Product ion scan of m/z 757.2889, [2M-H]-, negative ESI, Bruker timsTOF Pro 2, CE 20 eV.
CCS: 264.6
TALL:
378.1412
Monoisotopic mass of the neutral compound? 379.1478. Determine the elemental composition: C17H22FN5O2S.
